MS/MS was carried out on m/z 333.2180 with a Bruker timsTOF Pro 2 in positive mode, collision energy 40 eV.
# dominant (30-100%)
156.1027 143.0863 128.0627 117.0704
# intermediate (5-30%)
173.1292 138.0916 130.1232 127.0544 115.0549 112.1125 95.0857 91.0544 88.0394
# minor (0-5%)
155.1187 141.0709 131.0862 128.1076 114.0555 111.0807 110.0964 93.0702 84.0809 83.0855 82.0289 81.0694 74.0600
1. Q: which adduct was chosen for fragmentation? [M+H]+
2. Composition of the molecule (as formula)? C19H28N2O3
3. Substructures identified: alcohol; urea; benzene ring; piperidine
4. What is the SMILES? CC1CC(CO)CN(C(=O)NC2CCOC(c3ccccc3)C2)C1
